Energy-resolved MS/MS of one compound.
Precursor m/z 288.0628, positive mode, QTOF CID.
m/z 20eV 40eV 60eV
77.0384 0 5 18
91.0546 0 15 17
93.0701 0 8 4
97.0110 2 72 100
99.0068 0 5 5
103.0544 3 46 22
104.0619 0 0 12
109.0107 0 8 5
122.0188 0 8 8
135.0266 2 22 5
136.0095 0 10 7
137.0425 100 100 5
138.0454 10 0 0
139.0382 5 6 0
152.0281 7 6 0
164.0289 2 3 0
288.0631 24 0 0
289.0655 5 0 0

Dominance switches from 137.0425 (C8H9S+) to 97.0110 (C5H5S+) across the collision energy range.
What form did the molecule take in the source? [M+H]+. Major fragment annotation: 137.0425 C8H9S+, 135.0266 C8H7S+, 97.0110 C5H5S+. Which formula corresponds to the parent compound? C14H13N3S2. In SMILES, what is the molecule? c1csc(C(Nc2ncnc3sccc23)C2CC2)c1. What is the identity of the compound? N-[cyclopropyl(thiophen-2-yl)methyl]thieno[2,3-d]pyrimidin-4-amine.
